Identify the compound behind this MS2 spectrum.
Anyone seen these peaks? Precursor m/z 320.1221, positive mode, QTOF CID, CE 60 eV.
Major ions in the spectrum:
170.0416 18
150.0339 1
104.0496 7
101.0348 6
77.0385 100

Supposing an [M+H]+ ion, M works out to 320.1221 - 1.0073 = 319.1148 Da.
Accurate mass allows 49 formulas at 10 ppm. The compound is C13H16F3N3O3 (+1.4 ppm, 6 rings plus double bonds).
Given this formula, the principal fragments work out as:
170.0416 C8H6F2NO+, loss of C5H11FN2O2
104.0496 C7H6N+, loss of C6H11F3N2O3
101.0348 C3H5N2O2+, loss of C10H12F3NO
77.0385 C6H5+, loss of C7H12F3N3O3; phenyl
Substructures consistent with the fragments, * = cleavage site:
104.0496 *CNc1ccccc1*
77.0385 *c1ccccc1*
All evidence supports C13H16F3N3O3 with the connectivity CCCNC(=O)NC(=O)CNc1ccccc1OC(F)(F)F.
